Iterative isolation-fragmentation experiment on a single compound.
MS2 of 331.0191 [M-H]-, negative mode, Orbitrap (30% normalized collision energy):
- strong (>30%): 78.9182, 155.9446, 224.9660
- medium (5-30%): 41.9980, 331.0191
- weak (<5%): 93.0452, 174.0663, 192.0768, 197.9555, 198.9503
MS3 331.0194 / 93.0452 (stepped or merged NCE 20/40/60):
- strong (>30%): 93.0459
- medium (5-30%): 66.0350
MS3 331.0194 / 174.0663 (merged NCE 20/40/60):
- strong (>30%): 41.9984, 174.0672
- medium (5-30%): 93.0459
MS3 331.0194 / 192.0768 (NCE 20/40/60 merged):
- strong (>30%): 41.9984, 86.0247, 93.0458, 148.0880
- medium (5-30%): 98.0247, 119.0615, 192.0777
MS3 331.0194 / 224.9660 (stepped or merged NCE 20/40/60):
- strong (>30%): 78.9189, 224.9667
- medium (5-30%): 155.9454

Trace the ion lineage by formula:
C14H12BrN4O-, minus C9H7BrN2O gives C5H5N2-
C14H12BrN4O-, minus C5H4BrN gives C9H8N3O-
C14H12BrN4O-, minus C6H6N2 gives C8H6BrN2O-
1. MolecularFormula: C14H13BrN4O
2. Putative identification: 5-bromo-N-[1-(pyridin-2-yl)azetidin-3-yl]pyridine-3-carboxamide
3. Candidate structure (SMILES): O=C(NC1CN(c2ccccn2)C1)c1cncc(Br)c1
